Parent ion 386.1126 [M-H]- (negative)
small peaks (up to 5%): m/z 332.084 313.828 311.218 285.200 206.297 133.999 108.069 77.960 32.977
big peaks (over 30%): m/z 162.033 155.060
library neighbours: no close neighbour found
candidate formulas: C20H16F3N3O2 (+1.1 ppm), C15H14FN9O3 (-1.3 ppm), C10H23ClFN9S2 (+2.2 ppm), C15H17ClF3N7 (+3.3 ppm), C16H23Cl2N5O2 (-7.8 ppm); 131 CHNOPSFCl formulas within 10 ppm
formula: C20H16F3N3O2
fragments: 155.060 C10H7N2-
smiles: O=C(NCc1cccc(OCC(F)(F)F)c1)c1cnnc(-c2ccccc2)c1
name: 6-phenyl-N-{[3-(2,2,2-trifluoroethoxy)phenyl]methyl}pyridazine-4-carboxamide
instrument: Bruker timsTOF Pro 2
collision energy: 40 eV
ccs: 208.6
